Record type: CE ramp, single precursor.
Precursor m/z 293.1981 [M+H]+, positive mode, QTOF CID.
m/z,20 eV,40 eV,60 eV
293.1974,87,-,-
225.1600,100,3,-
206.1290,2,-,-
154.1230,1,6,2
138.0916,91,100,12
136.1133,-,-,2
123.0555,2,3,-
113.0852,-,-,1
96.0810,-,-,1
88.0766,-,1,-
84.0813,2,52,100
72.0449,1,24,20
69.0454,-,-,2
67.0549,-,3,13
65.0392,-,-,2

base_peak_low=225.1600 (C12H21N2O2+); base_peak_high=84.0813 (C5H10N+)
1. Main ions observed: 225.1600 C12H21N2O2+; 138.0916 C8H12NO+; 84.0813 C5H10N+; 72.0449 C3H6NO+; 67.0549 C5H7+
2. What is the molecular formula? C15H24N4O2
3. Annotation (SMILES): O=C(CCn1cccn1)NC1CCCC1N1CCC(O)C1
4. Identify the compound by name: N-[(1R,2S)-2-(3-hydroxypyrrolidin-1-yl)cyclopentyl]-3-(1H-pyrazol-1-yl)propanamide
